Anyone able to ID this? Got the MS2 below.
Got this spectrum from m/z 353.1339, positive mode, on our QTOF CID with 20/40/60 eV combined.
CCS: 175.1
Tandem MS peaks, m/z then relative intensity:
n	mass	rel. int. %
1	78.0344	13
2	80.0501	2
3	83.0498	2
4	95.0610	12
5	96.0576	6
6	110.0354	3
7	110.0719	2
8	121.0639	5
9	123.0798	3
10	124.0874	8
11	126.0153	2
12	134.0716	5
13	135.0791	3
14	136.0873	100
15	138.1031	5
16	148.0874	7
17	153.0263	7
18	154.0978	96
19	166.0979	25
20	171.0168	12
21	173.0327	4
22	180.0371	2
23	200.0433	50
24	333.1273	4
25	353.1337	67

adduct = [M+H]+
neutral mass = 352.1259
formula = C15H15F3N6O
groups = aniline nitrogen; nitrile; pyridine; trifluoromethyl
smiles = Cc1nnc(C2OCCC2CNc2ccc(C(F)(F)F)c(C#N)n2)[nH]1
